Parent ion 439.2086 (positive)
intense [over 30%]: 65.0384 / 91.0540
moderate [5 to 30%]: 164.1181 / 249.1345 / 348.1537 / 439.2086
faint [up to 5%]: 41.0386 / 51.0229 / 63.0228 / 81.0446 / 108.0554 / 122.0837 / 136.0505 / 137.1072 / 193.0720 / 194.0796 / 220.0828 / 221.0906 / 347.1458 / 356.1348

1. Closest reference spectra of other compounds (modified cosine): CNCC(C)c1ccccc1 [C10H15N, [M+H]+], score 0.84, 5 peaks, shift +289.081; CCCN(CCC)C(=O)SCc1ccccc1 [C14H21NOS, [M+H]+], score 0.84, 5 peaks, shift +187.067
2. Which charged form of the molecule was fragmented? [M+H]+
3. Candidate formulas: C22H26N6O4 (-0.5 ppm), C21H34Cl2F2N2O (-0.7 ppm), C14H28ClFN10O3 (-1.2 ppm), C15H23F5N10 (-3.2 ppm), C17H34F3O7P (+4.3 ppm); 78 CHNOPSFCl formulas within 5 ppm
4. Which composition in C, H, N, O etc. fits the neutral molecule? C22H26N6O4
5. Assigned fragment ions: 348.1537 C15H20N6O4+; 91.0540 C7H7+; 65.0384 C5H5+
6. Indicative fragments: 91.0540 = benzyl/tropylium
7. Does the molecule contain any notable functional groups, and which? ester, benzene ring, imidazole, pyrimidine
8. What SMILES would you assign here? Cn1c(=O)c2c(nc3n2CC(C(C)(C)C)=NN3CC(=O)OCc2ccccc2)n(C)c1=O
9. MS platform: Orbitrap ID-X, MSn scans merged into one pseudo-MS2
10. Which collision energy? stepped or merged NCE 20/30/40/60
